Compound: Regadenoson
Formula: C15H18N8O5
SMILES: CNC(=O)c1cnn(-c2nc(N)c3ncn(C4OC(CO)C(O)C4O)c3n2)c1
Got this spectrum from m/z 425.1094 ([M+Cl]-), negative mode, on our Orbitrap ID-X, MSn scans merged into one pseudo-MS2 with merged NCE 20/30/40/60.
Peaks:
strong (above 30% of base peak): 257.0896, 132.0313. medium (5-30%): 425.1090, 389.1314, 173.0579, 149.0580, 107.0363, 67.0300, 66.0096. weak (below 5%): 200.0687, 133.0154, 124.0516.
